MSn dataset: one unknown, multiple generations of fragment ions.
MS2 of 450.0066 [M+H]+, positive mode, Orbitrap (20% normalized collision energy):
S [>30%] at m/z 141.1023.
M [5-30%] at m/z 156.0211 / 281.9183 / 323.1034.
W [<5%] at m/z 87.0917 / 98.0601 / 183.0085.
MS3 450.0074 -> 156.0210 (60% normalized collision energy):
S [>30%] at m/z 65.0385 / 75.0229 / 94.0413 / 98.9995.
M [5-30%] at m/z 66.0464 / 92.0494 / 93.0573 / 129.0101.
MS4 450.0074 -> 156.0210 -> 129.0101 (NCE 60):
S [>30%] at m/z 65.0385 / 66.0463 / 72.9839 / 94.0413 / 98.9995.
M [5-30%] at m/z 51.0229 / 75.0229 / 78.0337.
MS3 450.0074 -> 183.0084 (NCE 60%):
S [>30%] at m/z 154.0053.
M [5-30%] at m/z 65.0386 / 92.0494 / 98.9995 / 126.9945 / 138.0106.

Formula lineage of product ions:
C15H18ClIN3O3+ -(C8H11IN2O2)-> C7H7ClNO+ -(CHN)-> C6H6ClO+
FORMULA	C15H17ClIN3O3
NAME	K-Ras(G12C) inhibitor 12
SMILES	C=CC(=O)N1CCN(C(=O)CNc2cc(I)c(Cl)cc2O)CC1
